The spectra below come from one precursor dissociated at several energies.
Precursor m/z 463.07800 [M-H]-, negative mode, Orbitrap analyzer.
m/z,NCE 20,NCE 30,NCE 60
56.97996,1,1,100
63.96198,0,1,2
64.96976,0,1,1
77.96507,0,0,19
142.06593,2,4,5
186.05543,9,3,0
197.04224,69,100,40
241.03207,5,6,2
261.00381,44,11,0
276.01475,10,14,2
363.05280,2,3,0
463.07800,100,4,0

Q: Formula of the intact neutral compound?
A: C24H20N2O4S2
Q: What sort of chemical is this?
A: Organic acids and derivatives > Carboxylic acids and derivatives > Amino acids, peptides, and analogues
Q: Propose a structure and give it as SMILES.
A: Cc1ccc(C#Cc2ccc(S(=O)(=O)NC(Cc3c[nH]c4ccccc34)C(=O)O)s2)cc1
